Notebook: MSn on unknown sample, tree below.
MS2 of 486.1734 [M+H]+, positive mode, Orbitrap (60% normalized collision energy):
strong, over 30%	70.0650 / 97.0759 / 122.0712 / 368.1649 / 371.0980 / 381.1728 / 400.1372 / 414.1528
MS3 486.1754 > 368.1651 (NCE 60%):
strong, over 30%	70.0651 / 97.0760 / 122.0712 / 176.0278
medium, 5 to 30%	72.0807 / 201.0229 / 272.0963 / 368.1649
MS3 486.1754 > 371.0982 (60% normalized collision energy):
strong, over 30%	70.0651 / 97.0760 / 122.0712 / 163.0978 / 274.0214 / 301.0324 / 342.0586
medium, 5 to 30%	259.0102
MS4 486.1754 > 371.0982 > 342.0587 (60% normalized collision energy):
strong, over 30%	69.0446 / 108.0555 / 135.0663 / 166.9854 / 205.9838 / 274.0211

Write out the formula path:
C22H28N7O2S2+ -(C4H6O2S)-> C18H22N7S+
Formula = C22H27N7O2S2
Smiles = CCOC(=O)CSc1nc2ccc(Nc3nc(N4CCCC4)nc(N4CCCC4)n3)cc2s1
